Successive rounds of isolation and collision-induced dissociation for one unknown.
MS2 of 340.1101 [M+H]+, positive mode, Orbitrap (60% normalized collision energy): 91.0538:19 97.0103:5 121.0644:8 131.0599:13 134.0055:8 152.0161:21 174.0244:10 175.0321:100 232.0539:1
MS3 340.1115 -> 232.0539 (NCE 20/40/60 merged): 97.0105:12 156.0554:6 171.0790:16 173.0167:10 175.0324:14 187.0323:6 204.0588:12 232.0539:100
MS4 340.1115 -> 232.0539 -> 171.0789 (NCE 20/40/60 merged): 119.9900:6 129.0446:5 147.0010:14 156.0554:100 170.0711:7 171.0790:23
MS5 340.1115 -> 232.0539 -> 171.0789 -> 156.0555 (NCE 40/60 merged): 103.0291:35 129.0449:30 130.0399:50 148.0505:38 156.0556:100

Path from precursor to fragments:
C18H18N3O2S+ -(C7H8O)-> C11H10N3OS+
- What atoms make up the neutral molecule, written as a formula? C18H17N3O2S
- Which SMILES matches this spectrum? Cc1ccccc1OCC(=O)NCc1nccnc1-c1ccsc1
